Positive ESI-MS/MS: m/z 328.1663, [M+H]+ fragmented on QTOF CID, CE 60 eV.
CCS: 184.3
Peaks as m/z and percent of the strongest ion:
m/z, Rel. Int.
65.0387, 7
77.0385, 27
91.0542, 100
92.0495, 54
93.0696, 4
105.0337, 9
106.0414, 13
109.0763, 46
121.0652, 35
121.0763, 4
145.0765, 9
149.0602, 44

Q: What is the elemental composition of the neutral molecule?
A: C18H21N3O3
Q: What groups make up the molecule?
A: amide, methoxy, benzene ring, pyridine
Q: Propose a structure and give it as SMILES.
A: COc1cc(C(=O)NCCC(=O)Nc2ccc(C)cn2)ccc1C
